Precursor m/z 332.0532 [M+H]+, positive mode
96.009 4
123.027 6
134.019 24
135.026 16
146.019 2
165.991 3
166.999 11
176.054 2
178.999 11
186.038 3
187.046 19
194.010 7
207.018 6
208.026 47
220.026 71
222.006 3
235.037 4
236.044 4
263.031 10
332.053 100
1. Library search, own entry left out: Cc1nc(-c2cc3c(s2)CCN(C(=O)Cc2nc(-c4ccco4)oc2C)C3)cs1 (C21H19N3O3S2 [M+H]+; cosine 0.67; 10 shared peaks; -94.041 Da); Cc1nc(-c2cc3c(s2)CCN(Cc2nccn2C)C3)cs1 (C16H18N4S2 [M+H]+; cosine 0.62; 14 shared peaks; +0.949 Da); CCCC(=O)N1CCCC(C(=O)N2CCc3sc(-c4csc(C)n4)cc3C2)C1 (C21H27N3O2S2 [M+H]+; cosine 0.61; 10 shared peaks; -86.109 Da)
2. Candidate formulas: C12H6FN7O4 (-1.8 ppm), C15H13N3O2S2 (+3.0 ppm), C13H15FNO4PS (+4.8 ppm); 92 CHNOPSFCl formulas within 10 ppm
3. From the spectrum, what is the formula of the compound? C15H13N3O2S2
4. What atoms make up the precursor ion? C15H14N3O2S2+
5. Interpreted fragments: 220.026 C11H10NS2+; 208.026 C10H10NS2+; 178.999 C9H7S2+
6. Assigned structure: Cc1nc(-c2cc3c(s2)CCN(C(=O)c2ccon2)C3)cs1
7. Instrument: Bruker timsTOF Pro 2
8. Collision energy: 20/40/60 eV combined
9. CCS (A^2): 182.0
